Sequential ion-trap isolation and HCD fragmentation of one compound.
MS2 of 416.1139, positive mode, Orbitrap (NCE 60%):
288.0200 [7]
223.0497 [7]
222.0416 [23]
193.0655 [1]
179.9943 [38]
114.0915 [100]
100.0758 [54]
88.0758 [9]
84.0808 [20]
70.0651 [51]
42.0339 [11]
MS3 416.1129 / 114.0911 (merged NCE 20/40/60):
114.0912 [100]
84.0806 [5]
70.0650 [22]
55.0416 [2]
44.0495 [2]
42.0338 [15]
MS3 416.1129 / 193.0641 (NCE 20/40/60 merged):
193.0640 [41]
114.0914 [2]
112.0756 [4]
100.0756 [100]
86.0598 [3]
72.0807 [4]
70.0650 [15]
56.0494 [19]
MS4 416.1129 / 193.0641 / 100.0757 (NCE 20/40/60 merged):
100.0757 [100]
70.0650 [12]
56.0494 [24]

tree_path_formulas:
C17H26N3O3S3+, minus C11H14N2O2S3 gives C6H12NO+
C17H26N3O3S3+, minus C11H13NS2 gives C6H13N2O3S+, minus CH3NO2S gives C5H10NO+
Question: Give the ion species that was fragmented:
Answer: [M+H]+
Question: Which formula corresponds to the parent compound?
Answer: C17H25N3O3S3
Question: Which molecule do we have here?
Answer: 4-[4-(2-METHYLPROPYL)-1,3-THIAZOL-2-YL]-N-[2-(MORPHOLIN-4-YL)ETHYL]THIOPHENE-2-SULFONAMIDE
Question: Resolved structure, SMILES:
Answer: CC(C)Cc1csc(-c2csc(S(=O)(=O)NCCN3CCOCC3)c2)n1
